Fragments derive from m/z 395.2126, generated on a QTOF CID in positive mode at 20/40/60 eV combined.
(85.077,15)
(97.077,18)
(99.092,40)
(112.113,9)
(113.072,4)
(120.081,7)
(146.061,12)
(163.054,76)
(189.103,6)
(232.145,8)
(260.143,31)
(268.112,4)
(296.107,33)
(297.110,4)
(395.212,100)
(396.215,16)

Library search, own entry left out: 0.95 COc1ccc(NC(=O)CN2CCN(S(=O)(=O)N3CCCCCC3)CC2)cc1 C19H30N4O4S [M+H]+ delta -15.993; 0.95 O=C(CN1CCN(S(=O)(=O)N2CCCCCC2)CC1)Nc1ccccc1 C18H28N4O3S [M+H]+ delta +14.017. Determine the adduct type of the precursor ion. [M+H]+. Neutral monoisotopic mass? 394.2039. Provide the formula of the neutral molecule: C19H30N4O3S. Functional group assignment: amide; tertiary amine; sulfonamide; benzene ring; piperazine. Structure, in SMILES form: Cc1cccc(NC(=O)CN2CCN(S(=O)(=O)N3CCCCCC3)CC2)c1. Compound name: 2-[4-(azepane-1-sulfonyl)piperazin-1-yl]-N-(3-methylphenyl)acetamide.
